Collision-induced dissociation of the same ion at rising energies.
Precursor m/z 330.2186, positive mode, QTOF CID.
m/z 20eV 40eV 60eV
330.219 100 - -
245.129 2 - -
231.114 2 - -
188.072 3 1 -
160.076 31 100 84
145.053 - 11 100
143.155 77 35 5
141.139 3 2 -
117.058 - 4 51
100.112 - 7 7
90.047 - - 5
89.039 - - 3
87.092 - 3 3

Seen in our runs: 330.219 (C19H28N3O2+) tops the low-energy scan, 145.053 (C9H7NO+) tops the high-energy scan.
- What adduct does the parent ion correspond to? [M+H]+
- Elemental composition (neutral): C19H27N3O2
- Which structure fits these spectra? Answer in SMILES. O=C(Cc1c[nH]c2ccc(OC)cc12)N1CCN(C)CC1C(C)C
